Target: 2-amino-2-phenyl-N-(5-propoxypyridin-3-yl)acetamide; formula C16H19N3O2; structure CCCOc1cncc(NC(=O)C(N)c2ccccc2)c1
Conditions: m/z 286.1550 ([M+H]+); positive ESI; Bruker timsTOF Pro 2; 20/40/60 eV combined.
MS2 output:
LARGE, 30-100%	241.1341 [C15H17N2O+] 199.0869 [C12H11N2O+]
MEDIUM, 5-30%	286.1553 [C16H20N3O2+] 198.0788 [C12H10N2O+] 197.0712 [C12H9N2O+] 111.0556 [C5H7N2O+]
SMALL, 0-5%	94.0291 [C5H4NO+] 106.0655 [C7H8N+] 181.0764 [C12H9N2+] 96.0447 [C5H6NO+] 169.0763 153.1026 [C8H13N2O+] 154.0652
